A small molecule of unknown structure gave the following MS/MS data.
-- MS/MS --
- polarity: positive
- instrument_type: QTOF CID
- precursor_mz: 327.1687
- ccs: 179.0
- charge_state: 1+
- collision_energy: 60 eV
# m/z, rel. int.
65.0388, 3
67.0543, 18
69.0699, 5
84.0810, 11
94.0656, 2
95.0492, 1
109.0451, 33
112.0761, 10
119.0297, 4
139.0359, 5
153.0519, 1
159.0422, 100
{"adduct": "[M+H]+", "neutral_mass": "326.1606", "precursor_ion": "C17H22F3N2O+", "fragments": "159.0422 C8H6F3+, 139.0359 C8H5F2+, 112.0761 C6H10NO+, 109.0451 C7H6F+, 84.0810 C5H10N+, 69.0699 C5H9+, 67.0543 C5H7+", "formula": "C17H21F3N2O", "rdbe": "7", "groups": "amide, primary amine, benzene ring, trifluoromethyl", "smiles": "NC1CCC(C(=O)N(Cc2ccc(C(F)(F)F)cc2)C2CC2)C1"}
